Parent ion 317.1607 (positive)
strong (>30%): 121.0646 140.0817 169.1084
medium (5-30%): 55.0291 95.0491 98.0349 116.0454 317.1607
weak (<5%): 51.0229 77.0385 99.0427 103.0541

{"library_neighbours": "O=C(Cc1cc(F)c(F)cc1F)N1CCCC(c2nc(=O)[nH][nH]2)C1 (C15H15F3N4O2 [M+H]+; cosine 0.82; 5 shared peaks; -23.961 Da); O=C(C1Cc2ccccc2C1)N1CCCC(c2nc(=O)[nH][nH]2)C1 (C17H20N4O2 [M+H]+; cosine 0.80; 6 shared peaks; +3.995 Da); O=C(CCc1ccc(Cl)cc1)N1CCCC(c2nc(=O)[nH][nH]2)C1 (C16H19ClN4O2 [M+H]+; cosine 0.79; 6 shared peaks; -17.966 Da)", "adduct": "[M+H]+", "formula": "C16H20N4O3", "diagnostic_ions": "77.0385 = phenyl", "groups": "amide; phenol; benzene ring; piperidine", "smiles": "Cc1ccc(CC(=O)N2CCCC(c3n[nH]c(=O)[nH]3)C2)cc1O", "instrument": "Orbitrap ID-X, MSn scans merged into one pseudo-MS2", "collision_energy": "NCE 20/30/40/60 merged"}
